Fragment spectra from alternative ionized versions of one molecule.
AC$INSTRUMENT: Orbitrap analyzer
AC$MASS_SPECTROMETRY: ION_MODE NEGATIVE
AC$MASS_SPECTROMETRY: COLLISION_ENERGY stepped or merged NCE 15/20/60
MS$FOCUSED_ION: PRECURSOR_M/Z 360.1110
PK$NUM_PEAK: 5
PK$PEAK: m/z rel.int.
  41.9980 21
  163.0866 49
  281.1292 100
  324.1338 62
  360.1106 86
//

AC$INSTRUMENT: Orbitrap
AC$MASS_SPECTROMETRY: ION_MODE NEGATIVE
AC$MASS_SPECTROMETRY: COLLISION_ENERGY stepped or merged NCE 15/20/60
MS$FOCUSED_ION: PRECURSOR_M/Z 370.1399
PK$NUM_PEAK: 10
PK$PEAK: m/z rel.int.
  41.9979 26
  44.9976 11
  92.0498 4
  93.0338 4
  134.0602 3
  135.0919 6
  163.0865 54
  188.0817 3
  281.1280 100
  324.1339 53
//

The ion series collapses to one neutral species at 325.1416 from 360.1110 as [M+Cl]-, 325.1417 from 370.1399 as [M+HCOO]-.
Give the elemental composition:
C18H19N3O3
MS2 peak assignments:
from the [M+Cl]- precursor, 324.1338 C18H18N3O3-; 281.1292 C17H17N2O2-; 163.0866 C9H11N2O-; 41.9980 CNO-
Can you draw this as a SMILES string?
c1ccc(C(=O)N(C)C)cc1NC(=O)NC1COc2ccccc21
